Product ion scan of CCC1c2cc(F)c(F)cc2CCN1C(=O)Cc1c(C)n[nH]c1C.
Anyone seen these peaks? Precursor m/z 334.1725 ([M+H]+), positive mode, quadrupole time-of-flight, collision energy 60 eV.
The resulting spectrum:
mz 68.0496 intensity 17 = C4H6N+ | mz 69.0572 intensity 15 = C4H7N+ | mz 109.0765 intensity 100 = C6H9N2+ | mz 127.0358 intensity 21 = C7H5F2+ | mz 133.0454 intensity 14 | mz 141.0518 intensity 12 = C8H7F2+ | mz 153.0510 intensity 15 = C9H7F2+ | mz 168.0624 intensity 9 = C9H8F2N+
